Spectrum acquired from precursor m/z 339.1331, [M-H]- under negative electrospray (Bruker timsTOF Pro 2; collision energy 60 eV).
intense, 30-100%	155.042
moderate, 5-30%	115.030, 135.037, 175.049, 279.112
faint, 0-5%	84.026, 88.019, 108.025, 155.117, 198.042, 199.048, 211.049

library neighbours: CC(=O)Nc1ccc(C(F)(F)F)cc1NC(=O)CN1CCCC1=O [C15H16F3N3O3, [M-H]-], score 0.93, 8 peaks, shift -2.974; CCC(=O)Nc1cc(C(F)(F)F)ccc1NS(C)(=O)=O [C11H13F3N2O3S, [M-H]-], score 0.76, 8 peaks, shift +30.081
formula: C17H19F3N2O2
precursor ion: C17H18F3N2O2-
smiles: CC(=O)Nc1ccc(C(F)(F)F)cc1NC(=O)C1CC2CCC1C2
